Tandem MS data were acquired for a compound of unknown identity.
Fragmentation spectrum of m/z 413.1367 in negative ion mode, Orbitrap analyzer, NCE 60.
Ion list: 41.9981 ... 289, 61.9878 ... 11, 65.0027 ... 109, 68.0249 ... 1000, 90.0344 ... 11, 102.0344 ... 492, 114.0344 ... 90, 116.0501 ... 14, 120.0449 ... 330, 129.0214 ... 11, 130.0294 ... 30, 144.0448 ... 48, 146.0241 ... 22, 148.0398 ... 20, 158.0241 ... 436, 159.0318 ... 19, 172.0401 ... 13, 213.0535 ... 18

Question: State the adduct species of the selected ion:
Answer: [M-H]-
Question: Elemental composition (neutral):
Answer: C22H18N6O3
Question: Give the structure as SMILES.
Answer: Cc1noc2nc(-c3ccco3)cc(C(=O)NCc3ccccc3Cn3cncn3)c12
